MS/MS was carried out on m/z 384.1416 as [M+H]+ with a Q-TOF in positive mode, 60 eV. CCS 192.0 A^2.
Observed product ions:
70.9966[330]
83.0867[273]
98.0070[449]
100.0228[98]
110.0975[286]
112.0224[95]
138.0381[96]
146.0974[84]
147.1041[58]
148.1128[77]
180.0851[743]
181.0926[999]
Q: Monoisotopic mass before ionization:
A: 383.1337
Q: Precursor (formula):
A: C17H26N3O3S2+
Q: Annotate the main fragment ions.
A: 181.0926 C10H15NS+, 180.0851 C10H14NS+, 100.0228 C4H6NS+, 98.0070 C4H4NS+, 83.0867 C6H11+
Q: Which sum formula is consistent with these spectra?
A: C17H25N3O3S2
Q: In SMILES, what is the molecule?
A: c1(CS(=O)(=O)Cc2noc(C(C)(C)C)n2)csc(C2CCCCC2)n1
